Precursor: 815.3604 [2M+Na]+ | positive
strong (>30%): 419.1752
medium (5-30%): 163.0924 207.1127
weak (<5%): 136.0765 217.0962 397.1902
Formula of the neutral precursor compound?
C23H25FN2O3
Functional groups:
amide; lactam; methoxy; benzene ring; aryl fluoride
Compound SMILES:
COc1ccccc1N1CCC(NC(=O)C2(c3ccc(F)cc3)CCCC2)C1=O
Instrument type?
Bruker timsTOF Pro 2
Which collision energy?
60 eV
Collision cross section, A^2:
277.1
